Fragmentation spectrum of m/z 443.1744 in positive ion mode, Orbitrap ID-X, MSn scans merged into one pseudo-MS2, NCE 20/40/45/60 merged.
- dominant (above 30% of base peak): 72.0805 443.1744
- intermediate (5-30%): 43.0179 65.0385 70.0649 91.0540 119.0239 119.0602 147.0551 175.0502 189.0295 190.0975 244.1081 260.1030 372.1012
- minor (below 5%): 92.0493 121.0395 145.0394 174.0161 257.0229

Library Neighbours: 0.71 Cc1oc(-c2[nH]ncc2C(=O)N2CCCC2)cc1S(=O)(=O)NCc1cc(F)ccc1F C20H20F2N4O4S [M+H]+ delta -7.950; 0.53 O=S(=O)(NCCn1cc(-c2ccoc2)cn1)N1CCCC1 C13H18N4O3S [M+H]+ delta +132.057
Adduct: [M+H]+
Neutral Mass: 442.1675
Formula: C22H26N4O4S
Diagnostic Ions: 91.0540 = benzyl/tropylium, 70.0649 = pyrrolinium (proline/pyrrolidine immonium)
Groups: amide; sulfonamide; benzene ring; pyrrolidine; furan; pyrazole
Smiles: Cc1oc(-c2[nH]ncc2C(=O)N2CCCC2)cc1S(=O)(=O)NCCCc1ccccc1
Name: 2-METHYL-N-(3-PHENYLPROPYL)-5-[4-(PYRROLIDINE-1-CARBONYL)-1H-PYRAZOL-5-YL]FURAN-3-SULFONAMIDE
